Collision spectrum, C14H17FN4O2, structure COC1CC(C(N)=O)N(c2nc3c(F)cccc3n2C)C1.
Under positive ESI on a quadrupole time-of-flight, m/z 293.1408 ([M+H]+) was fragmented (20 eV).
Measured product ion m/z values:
abundant (>30%): 248.120 [C13H15FN3O+] | less abundant (5-30%): 216.094 [C12H11FN3+] 276.115 [C14H15FN3O2+] 293.141 [C14H18FN4O2+]
